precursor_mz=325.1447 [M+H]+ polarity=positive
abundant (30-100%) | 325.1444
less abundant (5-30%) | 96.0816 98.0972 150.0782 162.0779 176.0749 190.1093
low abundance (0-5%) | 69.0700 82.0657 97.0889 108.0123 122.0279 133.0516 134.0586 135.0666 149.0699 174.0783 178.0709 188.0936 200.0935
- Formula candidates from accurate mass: C11H14F2N10 (+1.0 ppm), C13H20N6O2S (+1.8 ppm), C12H22ClFN4O3 (+3.0 ppm), C18H17FN4O (-3.8 ppm); 46 CHNOPSFCl formulas within 10 ppm
- Empirical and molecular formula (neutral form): C13H20N6O2S
- Equivalents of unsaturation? 7
- Structure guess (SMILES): Cn1ncc2c(NCC3CCN(S(C)(=O)=O)CC3)ncnc21
- Instrument: Bruker timsTOF Pro 2
- Which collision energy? 20/40/60 eV combined
- CCS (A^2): 169.5
